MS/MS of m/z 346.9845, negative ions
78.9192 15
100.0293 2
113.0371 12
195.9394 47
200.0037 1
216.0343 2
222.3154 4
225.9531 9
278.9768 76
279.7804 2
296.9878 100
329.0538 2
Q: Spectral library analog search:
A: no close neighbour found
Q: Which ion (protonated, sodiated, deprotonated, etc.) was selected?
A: [M-H]-
Q: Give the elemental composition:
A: C12H11BrF2N2O3
Q: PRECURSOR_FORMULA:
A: C12H10BrF2N2O3-
Q: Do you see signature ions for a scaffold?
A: 78.9192 = bromide
Q: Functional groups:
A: amide; benzene ring; aryl bromide
Q: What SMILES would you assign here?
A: FC(F)Oc1cc(Br)ccc1C(=O)NC1(C(N)=O)CC1
Q: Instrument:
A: Bruker timsTOF Pro 2
Q: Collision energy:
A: 40 eV
Q: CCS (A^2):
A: 171.5
